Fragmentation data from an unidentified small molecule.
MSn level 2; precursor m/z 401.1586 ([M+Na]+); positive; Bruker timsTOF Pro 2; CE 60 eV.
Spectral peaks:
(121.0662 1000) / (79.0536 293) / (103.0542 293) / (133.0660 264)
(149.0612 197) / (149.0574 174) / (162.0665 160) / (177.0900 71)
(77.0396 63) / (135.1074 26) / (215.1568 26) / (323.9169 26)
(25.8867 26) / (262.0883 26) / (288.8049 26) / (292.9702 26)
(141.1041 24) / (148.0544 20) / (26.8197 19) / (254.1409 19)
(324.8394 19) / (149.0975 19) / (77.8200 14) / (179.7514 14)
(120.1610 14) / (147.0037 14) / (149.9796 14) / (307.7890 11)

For [M+Na]+ the neutral molecule weighs 401.1586 - 22.9892 = 378.1694.
86 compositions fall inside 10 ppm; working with C21H22N4O3 (+0.5 ppm; RDBE 13).
Fragments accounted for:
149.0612 C9H9O2+, loss of C12H13N4NaO
133.0660 C9H9O+, loss of C12H13N4NaO2
121.0662 C8H9O+, loss of C13H13N4NaO2
103.0542 C8H7+, loss of C13H15N4NaO3
79.0536 C6H7+, loss of C15H15N4NaO3
The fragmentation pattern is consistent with CCOc1ccc2c(c1)C(NC(=O)c1cn(-c3ccc(C)cc3)nn1)CCO2, formula C21H22N4O3.
